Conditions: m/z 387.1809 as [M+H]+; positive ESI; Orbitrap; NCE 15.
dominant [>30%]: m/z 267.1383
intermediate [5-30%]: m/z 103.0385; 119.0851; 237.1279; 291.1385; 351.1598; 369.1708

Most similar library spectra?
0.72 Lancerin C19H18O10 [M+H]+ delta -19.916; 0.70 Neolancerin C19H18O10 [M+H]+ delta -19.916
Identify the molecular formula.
C22H26O6
Main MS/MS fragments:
369.1708 C22H25O5+, 351.1598 C22H23O4+, 291.1385 C20H19O2+, 267.1383 C18H19O2+, 119.0851 C9H11+
Resolved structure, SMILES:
CCc1ccc(Cc2ccc3c(c2)C2(OC3)OC(CO)C(O)C(O)C2O)cc1
Give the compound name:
Tofogliflozin
